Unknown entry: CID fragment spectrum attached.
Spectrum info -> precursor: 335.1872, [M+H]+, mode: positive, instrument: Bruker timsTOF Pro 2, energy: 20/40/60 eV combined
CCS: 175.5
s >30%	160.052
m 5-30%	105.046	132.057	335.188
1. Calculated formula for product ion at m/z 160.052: C8H6N3O+
2. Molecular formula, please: C20H22N4O
3. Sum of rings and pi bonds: 12
4. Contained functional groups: amide, benzene ring, pyrrolidine, pyrazole, pyrimidine
5. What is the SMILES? C1CC(CCc2ccccc2)N(C(=O)c2cnn3ccc(C)nc23)C1
